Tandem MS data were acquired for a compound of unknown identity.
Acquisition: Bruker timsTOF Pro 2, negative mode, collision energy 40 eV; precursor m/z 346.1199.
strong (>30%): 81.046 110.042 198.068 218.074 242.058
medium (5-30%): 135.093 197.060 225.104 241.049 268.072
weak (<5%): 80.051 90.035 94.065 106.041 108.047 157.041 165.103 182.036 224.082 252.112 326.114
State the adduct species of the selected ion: [M-H]-. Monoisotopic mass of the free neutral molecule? 347.1281. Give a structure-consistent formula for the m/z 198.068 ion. C11H8N3O-. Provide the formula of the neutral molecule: C17H18FN3O4. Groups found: carboxylic acid; amide; benzene ring; pyrazole; aryl fluoride. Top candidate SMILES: O=C(O)c1ccc(F)c(NC(=O)c2cnn(C3CCOCC3)c2C)c1.
